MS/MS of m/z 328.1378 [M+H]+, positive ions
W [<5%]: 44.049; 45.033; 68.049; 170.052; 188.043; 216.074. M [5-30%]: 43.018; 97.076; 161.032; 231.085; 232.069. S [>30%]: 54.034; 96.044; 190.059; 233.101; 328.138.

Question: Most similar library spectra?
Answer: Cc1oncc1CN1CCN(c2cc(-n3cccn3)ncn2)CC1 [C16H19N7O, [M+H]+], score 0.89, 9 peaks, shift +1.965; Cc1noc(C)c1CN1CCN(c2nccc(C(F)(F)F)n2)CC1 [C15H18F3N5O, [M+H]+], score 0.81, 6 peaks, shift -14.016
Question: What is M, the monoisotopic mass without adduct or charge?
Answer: 327.1307
Question: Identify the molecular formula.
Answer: C14H16F3N5O
Question: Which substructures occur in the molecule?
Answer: tertiary amine; piperazine; pyrimidine; trifluoromethyl
Question: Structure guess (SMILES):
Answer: Cc1oncc1CN1CCN(c2nccc(C(F)(F)F)n2)CC1
Question: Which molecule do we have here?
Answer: 2-{4-[(5-methyl-1,2-oxazol-4-yl)methyl]piperazin-1-yl}-4-(trifluoromethyl)pyrimidine
Question: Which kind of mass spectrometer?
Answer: Orbitrap ID-X
Question: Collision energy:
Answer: stepped or merged NCE 20/30/60
